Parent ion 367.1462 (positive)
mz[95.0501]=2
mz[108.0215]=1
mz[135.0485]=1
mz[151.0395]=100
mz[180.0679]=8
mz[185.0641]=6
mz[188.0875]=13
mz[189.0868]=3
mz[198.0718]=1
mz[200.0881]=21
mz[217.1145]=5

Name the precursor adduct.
[M+H]+
Theoretical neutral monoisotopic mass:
366.1380
Formulas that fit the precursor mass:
C14H25ClFN4O2P (+0.4 ppm), C21H19FN2O3 (+2.6 ppm), C19H16F2N6 (-4.2 ppm), C15H28Cl2N4S (-6.1 ppm); 95 CHNOPSFCl formulas within 10 ppm
Which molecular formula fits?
C21H19FN2O3
Which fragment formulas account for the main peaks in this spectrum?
217.1145 C13H14FN2+; 200.0881 C13H11FN+; 188.0875 C12H11FN+; 185.0641 C12H8FN+; 151.0395 C8H7O3+
From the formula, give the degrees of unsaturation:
13
Please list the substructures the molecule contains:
amide, phenol, methoxy, benzene ring, indole, aryl fluoride
Assigned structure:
Fc1ccc2c(C3=CCN(C(=O)c4ccc(OC)cc4O)CC3)c[nH]c2c1
MS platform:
Bruker timsTOF Pro 2
Energy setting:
40 eV
Collision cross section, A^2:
192.7
